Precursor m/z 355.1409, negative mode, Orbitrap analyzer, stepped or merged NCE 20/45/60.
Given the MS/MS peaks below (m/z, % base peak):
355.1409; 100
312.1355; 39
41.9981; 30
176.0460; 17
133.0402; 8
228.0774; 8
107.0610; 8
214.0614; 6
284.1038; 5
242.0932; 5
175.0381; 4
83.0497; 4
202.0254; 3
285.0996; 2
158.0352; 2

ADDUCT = [M-H]-
CANDIDATE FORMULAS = C18H20N4O4 (-0.8 ppm), C15H24ClF3N2O2 (+0.9 ppm), C13H29ClN4OS2 (+2.9 ppm), C11H26ClN6O3P (-3.0 ppm); 36 CHNOPSFCl formulas within 5 ppm
FORMULA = C18H20N4O4
FRAGMENTS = 312.1355 C17H18N3O3-, 176.0460 C8H6N3O2-, 41.9981 CNO-
DIAGNOSTIC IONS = 41.9981 = cyanate
RDBE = 11
GROUPS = amide; pyridine; pyrimidine
SMILES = Cc1cc(C(=O)NC2C3CCOC3C23CCC3)nc2[nH]c(=O)[nH]c(=O)c12
